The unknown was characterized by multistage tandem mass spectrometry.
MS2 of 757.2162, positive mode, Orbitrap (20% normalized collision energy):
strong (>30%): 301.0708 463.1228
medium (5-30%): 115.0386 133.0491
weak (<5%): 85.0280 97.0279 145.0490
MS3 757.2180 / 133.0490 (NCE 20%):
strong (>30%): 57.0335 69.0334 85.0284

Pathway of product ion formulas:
C33H41O20+, minus C28H32O16 gives C5H9O4+
- Adduct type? [M+H]+
- Suggest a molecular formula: C33H40O20
- Compound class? Phenylpropanoids and polyketides > Flavonoids
- To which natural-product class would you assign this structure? Shikimates and Phenylpropanoids; Flavonoids; Flavonols
- Name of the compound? Complanatoside b
- Structure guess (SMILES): COc1cc(O)c2c(=O)c(OC3OC(CO)C(O)C(O)C3OC3OCC(O)(CO)C3O)c(-c3ccc(OC4OC(CO)C(O)C(O)C4O)cc3)oc2c1
- Known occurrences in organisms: Astragalus complanatus
